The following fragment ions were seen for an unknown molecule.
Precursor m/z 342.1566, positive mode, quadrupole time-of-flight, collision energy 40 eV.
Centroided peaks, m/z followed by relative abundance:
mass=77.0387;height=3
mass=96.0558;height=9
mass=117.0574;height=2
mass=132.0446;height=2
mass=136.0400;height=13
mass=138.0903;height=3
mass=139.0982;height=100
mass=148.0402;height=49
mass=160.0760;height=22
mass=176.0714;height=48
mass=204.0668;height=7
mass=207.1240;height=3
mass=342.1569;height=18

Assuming [M+H]+, what neutral mass results? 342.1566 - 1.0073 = 341.1493 Da.
formula_candidates=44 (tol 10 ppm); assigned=C17H19N5O3; error=+1.6 ppm; rdbe=11
Fragment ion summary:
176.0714 C10H10NO2+, loss of C7H10N4O
160.0760 C10H10NO+, loss of C7H10N4O2
148.0402 C8H6NO2+, loss of C9H14N4O
139.0982 C6H11N4+, loss of C11H9NO3
136.0400 C7H6NO2+, loss of C10H14N4O
Conclusion: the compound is c1ccc2oc(=O)n(CCCC(=O)N3CCn4c(C)nnc4C3)c2c1, formula C17H19N5O3.
